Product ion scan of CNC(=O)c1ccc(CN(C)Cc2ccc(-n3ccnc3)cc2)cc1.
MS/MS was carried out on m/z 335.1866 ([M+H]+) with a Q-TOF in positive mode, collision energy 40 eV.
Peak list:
105.0338[93], 130.0654[78], 144.0684[51], 145.0753[29], 157.0764[1000], 172.0873[169], 186.1029[187], 198.1030[48], 233.1079[25], 304.1446[90]
